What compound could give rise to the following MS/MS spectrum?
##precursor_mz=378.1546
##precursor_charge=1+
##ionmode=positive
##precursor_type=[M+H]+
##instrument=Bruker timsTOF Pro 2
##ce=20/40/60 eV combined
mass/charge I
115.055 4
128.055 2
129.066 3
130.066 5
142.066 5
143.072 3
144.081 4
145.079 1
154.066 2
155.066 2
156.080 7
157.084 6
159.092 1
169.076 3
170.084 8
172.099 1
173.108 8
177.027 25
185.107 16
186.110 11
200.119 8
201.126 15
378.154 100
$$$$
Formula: C18H18F3N5O
Rdbe: 11
Smiles: c1(C(=O)NCc2cc(N(C)C)nc3ccccc23)cnn(CC(F)(F)F)c1
